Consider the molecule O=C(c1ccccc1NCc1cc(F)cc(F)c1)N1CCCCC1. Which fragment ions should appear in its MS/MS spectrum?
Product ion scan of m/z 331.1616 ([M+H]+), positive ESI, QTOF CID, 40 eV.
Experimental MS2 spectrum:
77.0390 = 3%, 86.0969 = 4%, 127.0365 = 31%, 132.0454 = 64%, 141.0159 = 13%, 198.0723 = 10%, 201.0516 = 9%, 218.0786 = 8%, 226.0670 = 28%, 228.0626 = 10%, 229.0463 = 8%, 229.0695 = 10%, 230.0544 = 6%, 244.0578 = 7%, 245.0655 = 8%, 246.0732 = 100%
CCS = 172.6
